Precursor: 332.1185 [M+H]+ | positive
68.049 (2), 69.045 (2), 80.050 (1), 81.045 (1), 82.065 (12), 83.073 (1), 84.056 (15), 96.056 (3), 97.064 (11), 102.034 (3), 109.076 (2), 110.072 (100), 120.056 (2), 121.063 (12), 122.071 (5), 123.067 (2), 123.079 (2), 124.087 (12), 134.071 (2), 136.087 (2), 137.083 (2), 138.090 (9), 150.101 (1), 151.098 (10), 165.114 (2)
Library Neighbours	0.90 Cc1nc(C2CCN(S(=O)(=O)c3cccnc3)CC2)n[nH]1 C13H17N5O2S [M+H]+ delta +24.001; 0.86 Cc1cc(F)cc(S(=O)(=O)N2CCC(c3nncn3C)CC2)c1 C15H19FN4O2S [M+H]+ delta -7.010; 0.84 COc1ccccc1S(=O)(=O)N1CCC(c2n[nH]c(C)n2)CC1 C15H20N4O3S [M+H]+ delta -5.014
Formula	C15H17N5O2S
Fragments	110.072 C5H8N3+; 84.056 C3H6N3+; 82.065 C5H8N+
Rdbe	10
Smiles	Cc1nc(C2CCN(S(=O)(=O)c3ccccc3C#N)CC2)n[nH]1
Instrument	Bruker timsTOF Pro 2
Collision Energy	60 eV
Ccs	171.1
